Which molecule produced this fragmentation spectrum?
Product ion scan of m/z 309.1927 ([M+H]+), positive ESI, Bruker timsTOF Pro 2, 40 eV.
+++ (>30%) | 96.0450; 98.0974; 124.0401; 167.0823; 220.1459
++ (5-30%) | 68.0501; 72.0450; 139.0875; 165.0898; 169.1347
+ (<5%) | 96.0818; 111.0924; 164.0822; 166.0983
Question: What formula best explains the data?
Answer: C15H24N4O3
Question: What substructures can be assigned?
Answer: amide, urea, piperazine
Question: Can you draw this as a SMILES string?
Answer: Cc1nc(C)c(C(=O)N2CCN(C(=O)N(C)C)CC2(C)C)o1
